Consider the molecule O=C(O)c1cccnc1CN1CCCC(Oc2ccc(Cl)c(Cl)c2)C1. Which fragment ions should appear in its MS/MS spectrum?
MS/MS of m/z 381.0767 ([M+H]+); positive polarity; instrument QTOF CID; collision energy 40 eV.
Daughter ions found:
           M/Z  Abundance (%)
       82.0660             14
       83.0735             15
       84.0813             21
       93.0580             26
       96.0814             14
       97.0891             13
      108.0455             10
      136.0399             58
      137.0478             40
      147.0927              6
      158.0973             10
      164.0712              6
      165.0674             12
      175.1235             19
      190.0870              8
      191.0822              9
      202.0865              6
      219.1134             48
      258.0450            100
      381.0781             18
